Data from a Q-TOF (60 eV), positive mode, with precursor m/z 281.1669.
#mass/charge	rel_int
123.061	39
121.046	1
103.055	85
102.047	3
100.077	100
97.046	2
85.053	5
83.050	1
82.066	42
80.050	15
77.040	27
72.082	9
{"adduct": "[M+H]+", "candidate_formulas": "C12H22F2N2O3 (-0.8 ppm), C17H25ClO (+0.8 ppm), C8H21FN8S (+0.8 ppm), C15H21FN2O2 (+3.3 ppm), C8H18F2N8O (+8.8 ppm); 14 CHNOPSFCl formulas within 10 ppm", "formula": "C15H21FN2O2", "fragments": "123.061 C8H8F+, 100.077 C5H10NO+, 82.066 C5H8N+", "smiles": "c1cc(CCN(C)C(=O)C2NCCOC2C)ccc1F"}
